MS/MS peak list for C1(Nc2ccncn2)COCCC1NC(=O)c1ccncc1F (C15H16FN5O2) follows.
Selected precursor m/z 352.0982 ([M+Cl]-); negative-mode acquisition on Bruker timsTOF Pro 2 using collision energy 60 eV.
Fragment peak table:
    96.025 100 [C5H3FN-]
    76.018 20 [C5H2N-]
    93.045 14 [C5H5N2-]
    146.070 8
    219.089 6 [C10H11N4O2-]
    94.040 6 [C4H4N3-]
Collision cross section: 190.5
